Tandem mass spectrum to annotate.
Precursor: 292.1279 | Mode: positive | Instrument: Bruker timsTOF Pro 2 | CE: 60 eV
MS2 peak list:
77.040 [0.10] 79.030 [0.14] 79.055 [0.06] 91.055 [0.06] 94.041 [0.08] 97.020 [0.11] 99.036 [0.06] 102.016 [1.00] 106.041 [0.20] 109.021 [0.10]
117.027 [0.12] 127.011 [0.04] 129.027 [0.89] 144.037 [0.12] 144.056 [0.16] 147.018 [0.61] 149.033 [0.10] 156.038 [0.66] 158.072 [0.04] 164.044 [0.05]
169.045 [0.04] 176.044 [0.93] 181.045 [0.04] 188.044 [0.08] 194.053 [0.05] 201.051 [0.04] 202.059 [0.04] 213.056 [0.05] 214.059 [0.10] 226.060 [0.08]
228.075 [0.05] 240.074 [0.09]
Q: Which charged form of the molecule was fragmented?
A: [M+H]+
Q: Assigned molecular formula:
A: C12H16F3N3O2
Q: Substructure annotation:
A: alcohol, aniline nitrogen, pyrrolidine, pyrimidine, trifluoromethyl
Q: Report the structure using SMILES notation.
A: OCC(CO)C1CCN(c2nccc(C(F)(F)F)n2)C1
